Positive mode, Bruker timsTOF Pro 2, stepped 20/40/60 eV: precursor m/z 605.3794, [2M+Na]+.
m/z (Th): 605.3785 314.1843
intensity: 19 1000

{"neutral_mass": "291.1947", "formula": "C16H25N3O2"}
